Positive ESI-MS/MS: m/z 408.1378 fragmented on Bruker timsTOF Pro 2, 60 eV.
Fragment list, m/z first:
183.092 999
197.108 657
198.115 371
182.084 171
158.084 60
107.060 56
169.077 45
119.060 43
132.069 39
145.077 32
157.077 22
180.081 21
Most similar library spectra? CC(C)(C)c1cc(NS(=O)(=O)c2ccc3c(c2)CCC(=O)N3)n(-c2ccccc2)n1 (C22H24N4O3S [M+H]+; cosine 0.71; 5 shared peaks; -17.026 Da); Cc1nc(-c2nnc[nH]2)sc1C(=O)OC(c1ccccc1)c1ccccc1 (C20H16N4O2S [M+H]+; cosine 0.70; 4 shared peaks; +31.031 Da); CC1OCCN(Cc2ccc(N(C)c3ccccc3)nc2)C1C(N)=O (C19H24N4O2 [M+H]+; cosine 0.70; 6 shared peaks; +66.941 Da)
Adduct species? [M+H]+
Exact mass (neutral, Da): 407.1304
Formula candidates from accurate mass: C22H21N3O3S (+0.4 ppm), C30H17NO (-1.2 ppm), C15H15F6N7 (+3.0 ppm), C13H27ClFN3O6S (+3.0 ppm), C12H24F2N3O8P (+8.9 ppm); 158 CHNOPSFCl formulas within 10 ppm
Identify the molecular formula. C22H21N3O3S
Which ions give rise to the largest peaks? 197.108 C13H13N2+, 183.092 C12H11N2+, 107.060 C6H7N2+
Which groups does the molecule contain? lactam; aniline nitrogen; sulfonamide; benzene ring
SMILES: c1ccc(Nc2ccc(C)cc2)c(NS(=O)(=O)c2ccc3c(c2)CCC(=O)N3)c1
